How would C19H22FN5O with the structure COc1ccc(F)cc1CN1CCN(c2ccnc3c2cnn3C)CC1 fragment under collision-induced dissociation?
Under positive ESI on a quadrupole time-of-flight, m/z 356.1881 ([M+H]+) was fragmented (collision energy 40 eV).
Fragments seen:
strong (>30%): 109.0454 139.0558 161.0830 175.0983 356.1889
medium (5-30%): 111.0612 133.0641 134.0719 147.0792 148.0770 149.0826 189.1140 216.1250
weak (<5%): 83.0299 91.0547 174.0901
